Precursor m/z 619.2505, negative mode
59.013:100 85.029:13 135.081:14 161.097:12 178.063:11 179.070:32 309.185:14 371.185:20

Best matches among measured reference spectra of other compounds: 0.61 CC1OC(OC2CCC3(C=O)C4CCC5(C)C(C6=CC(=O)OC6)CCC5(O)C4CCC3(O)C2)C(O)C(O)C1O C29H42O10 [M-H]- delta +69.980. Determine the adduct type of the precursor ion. [M+Cl]-. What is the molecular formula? C29H44O12. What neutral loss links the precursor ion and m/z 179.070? C19H33ClO9. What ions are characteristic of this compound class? 59.013 = acetate or sugar cross-ring ion. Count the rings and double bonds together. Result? 8. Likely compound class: Steroids and steroid derivatives / Steroid lactones. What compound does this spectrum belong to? ouabain. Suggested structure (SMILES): CC1OC(OC2CC(O)C3(CO)C4C(O)CC5(C)C(C6=CC(=O)OC6)CCC5(O)C4CCC3(O)C2)C(O)C(O)C1O. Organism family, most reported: Apocynaceae. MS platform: Orbitrap ID-X. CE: NCE 60.
